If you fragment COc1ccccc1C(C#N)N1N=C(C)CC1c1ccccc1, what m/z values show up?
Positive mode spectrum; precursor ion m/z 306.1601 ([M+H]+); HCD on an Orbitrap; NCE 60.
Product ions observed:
MZ <- c(89.0382, 91.0539, 116.0492, 118.0410, 118.0648, 134.0598, 146.0598, 159.0915)
abundance <- c(12, 100, 67, 21, 23, 12, 15, 15)
